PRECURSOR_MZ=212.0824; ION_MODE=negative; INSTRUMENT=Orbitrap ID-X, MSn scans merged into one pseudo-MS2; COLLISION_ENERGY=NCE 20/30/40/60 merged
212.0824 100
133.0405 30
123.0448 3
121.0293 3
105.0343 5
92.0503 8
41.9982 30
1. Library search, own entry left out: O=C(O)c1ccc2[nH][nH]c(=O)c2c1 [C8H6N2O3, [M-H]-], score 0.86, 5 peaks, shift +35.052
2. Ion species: [M-H]-
3. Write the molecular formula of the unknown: C12H11N3O
4. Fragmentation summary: 41.9982 CNO-
5. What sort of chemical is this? Organoheterocyclic compounds > Pyridines and derivatives > Pyridinecarboxylic acids and derivatives
6. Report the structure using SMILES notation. O=C(NNc1ccccc1)c1ccncc1
